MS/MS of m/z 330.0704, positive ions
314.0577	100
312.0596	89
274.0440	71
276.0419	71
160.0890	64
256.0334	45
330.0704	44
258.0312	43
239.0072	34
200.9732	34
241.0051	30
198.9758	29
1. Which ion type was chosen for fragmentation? [M+H]+
2. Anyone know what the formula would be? C14H20BrNO3
3. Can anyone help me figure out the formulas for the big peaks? 312.0596 C14H19BrNO2+, 274.0440 C11H17BrNO2+, 256.0334 C11H15BrNO+, 239.0072 C11H12BrO+, 160.0890 C11H12O+
4. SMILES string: CCC(=O)NCC(CO)Cc1ccc(OC)c(Br)c1
5. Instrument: Bruker timsTOF Pro 2
6. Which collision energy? 20 eV
7. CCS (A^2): 164.3
